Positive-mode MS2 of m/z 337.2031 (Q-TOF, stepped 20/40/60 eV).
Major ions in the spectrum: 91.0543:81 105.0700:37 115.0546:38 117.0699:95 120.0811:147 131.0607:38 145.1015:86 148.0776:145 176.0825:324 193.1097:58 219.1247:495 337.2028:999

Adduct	[M+H]+
Formula	C20H24N4O
Groups	amide, aniline nitrogen, benzene ring, pyrrolidine
Smiles	CC1(c2ccccc2)CC(NC(=O)c2ccc(N3CCCC3)nn2)C1
Name	N-(3-methyl-3-phenylcyclobutyl)-6-(pyrrolidin-1-yl)pyridazine-3-carboxamide
